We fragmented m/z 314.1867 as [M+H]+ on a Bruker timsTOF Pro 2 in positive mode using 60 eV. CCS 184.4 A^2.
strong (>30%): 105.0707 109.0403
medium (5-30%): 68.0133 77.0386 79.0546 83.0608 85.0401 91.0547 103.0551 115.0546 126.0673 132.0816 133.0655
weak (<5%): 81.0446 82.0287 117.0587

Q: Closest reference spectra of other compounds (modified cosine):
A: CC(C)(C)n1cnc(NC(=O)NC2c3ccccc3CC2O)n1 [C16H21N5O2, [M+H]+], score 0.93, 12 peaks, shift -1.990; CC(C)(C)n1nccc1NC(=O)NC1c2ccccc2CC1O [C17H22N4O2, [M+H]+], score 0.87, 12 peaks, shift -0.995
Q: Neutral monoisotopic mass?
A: 313.1790
Q: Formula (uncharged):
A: C18H23N3O2
Q: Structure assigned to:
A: N-(2-hydroxy-2,3-dihydro-1H-inden-1-yl)-5-methyl-1-(2-methylpropyl)-1H-pyrazole-4-carboxamide
Q: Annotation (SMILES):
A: c12ccccc1CC(O)C2NC(=O)c1cnn(CC(C)C)c1C
